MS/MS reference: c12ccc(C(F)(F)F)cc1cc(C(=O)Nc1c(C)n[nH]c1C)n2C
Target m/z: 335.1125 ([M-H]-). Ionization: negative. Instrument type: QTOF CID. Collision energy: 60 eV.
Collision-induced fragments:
136.052 32 C6H6N3O-
138.035 26 C10H4N-
156.027 3
158.041 18 C10H5FN-
176.030 6 C10H4F2N-
176.034 3
178.044 6
178.048 3 C10H6F2N-
178.051 3
184.038 25 C9H5F3N-
196.038 100 C10H5F3N-
198.054 3 C10H7F3N-
198.058 2
